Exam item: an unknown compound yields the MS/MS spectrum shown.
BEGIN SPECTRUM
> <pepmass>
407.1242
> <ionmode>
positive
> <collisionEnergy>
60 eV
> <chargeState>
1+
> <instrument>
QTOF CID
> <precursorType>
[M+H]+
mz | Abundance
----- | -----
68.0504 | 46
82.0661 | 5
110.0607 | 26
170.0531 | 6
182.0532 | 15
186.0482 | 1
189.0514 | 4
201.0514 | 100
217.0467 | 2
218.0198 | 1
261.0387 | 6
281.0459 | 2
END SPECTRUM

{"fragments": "201.0514 C13H7F2+; 182.0532 C13H7F+; 82.0661 C5H8N+; 68.0504 C4H6N+", "formula": "C20H20F2N2O3S", "rdbe": "11", "groups": "secondary amine; benzene ring; aryl fluoride", "name": "[(2,5-difluorophenyl)(3-methanesulfonylphenyl)methyl][(3,5-dimethyl-1,2-oxazol-4-yl)methyl]amine", "smiles": "Cc1noc(C)c1CNC(c1cccc(S(C)(=O)=O)c1)c1cc(F)ccc1F"}
